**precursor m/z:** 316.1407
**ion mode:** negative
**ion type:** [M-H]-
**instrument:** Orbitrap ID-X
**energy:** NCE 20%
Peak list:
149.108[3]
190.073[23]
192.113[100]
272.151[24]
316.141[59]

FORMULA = C15H19N5O3
SMILES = O=C(O)Cn1ccc(NC(=O)c2cnn(C3CCCCC3)c2)n1
